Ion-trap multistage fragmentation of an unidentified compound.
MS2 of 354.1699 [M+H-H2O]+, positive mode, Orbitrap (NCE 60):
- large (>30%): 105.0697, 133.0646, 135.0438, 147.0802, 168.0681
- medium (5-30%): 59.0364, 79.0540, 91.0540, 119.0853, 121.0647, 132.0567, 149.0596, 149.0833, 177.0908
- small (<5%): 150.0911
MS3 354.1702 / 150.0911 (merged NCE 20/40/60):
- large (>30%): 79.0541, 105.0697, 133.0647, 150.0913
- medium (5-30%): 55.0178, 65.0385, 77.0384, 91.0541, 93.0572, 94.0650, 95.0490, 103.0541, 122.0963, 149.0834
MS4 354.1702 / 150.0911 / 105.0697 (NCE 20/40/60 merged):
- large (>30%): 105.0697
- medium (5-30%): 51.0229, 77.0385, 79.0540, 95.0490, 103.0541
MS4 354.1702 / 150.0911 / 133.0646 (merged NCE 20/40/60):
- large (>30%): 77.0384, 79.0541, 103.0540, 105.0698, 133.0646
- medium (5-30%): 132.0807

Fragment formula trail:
C21H24NO4+, minus C12H12O3 gives C9H12NO+, minus CH3NO gives C8H9+
C21H24NO4+, minus C12H12O3 gives C9H12NO+, minus H3N gives C9H9O+
Formula: C21H25NO5
Smiles: CC1(C)Cc2cccc(OCC(=O)NCC3(O)CCCc4occc43)c2O1
